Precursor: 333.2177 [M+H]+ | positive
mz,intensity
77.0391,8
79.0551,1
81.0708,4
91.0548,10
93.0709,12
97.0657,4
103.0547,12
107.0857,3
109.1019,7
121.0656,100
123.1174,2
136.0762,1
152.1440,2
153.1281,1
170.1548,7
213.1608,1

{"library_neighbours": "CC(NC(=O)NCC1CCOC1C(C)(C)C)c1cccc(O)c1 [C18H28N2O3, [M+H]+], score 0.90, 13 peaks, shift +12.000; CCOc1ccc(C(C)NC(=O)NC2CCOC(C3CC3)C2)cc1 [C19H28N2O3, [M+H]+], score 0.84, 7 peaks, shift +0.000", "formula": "C19H28N2O3", "diagnostic_ions": "91.0548 = benzyl/tropylium; 77.0391 = phenyl", "smiles": "CC(NC(=O)N1CC2(CCOCC2)C1C(C)C)c1cccc(O)c1", "name": "N-[(1S)-1-(3-hydroxyphenyl)ethyl]-1-(propan-2-yl)-7-oxa-2-azaspiro[3.5]nonane-2-carboxamide", "instrument": "Bruker timsTOF Pro 2", "collision_energy": "40 eV", "ccs": "184.1"}
